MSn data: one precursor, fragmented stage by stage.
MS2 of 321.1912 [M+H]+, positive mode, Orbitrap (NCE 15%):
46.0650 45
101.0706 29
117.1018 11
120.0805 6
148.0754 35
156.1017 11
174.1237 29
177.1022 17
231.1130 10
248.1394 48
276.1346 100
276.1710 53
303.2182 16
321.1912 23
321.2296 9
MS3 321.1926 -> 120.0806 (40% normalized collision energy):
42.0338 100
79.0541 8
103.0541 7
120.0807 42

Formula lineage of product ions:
C16H25N4O3+ -(C8H15N3O3)-> C8H10N+
Write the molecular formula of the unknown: C16H24N4O3
Which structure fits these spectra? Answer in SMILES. CC(NC(=O)CNC(C)(C(N)=O)c1ccccc1)C(=O)N(C)C
